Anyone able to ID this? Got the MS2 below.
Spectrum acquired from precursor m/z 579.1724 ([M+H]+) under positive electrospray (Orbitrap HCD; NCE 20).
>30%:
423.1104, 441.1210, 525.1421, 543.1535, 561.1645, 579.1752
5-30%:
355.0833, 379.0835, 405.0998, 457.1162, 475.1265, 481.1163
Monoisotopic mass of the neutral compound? 578.1636. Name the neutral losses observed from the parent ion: H2O (water) to 561.1645; H4O2 (two waters) to 543.1535. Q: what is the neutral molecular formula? C27H30O14. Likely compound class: Phenylpropanoids and polyketides / Flavonoids. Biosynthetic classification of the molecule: Shikimates and Phenylpropanoids / Flavonoids / Flavones. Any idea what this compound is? Isoviolanthin. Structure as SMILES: CC1OC(c2c(O)c(C3OC(CO)C(O)C(O)C3O)c3oc(-c4ccc(O)cc4)cc(=O)c3c2O)C(O)C(O)C1O. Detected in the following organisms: Angiopteris evecta.
